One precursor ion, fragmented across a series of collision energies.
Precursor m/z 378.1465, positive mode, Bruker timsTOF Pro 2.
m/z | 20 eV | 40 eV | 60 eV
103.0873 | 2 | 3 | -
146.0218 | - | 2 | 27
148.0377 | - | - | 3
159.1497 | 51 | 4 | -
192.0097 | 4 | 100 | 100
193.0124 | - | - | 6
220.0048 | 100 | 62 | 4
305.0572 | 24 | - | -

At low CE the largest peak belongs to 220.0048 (C8H5F3NOS+); by high CE, 192.0097 (C7H5F3NS+) is largest.
Question: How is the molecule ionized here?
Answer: [M+H]+
Question: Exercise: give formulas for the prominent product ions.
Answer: 305.0572 C12H12F3N2O2S+, 220.0048 C8H5F3NOS+, 192.0097 C7H5F3NS+, 159.1497 C8H19N2O+, 146.0218 C6H3F3N+
Question: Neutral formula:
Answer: C16H22F3N3O2S
Question: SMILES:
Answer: CCN(CC(=O)NC(C)(C)C)C(=O)CSc1ccc(C(F)(F)F)cn1
